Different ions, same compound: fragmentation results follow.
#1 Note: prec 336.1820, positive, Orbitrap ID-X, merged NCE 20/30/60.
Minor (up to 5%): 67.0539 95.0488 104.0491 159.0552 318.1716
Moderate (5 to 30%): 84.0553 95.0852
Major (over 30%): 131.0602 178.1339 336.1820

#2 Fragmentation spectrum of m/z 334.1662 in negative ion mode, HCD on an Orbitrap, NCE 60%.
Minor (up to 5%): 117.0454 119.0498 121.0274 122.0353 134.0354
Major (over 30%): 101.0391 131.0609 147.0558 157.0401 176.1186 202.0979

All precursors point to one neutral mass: 335.1747 from 336.1820 as [M+H]+, 335.1735 from 334.1662 as [M-H]-.
{"formula": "C19H21N5O", "fragments": "from the [M+H]+ precursor, 178.1339 C10H16N3+, 159.0552 C9H7N2O+, 131.0602 C8H7N2+, 95.0852 C7H11+, 84.0553 C3H6N3+", "smiles": "c12ccccc1n[nH]c2CC(=O)Nc1cc(C2CC3CCC2C3)[nH]n1"}
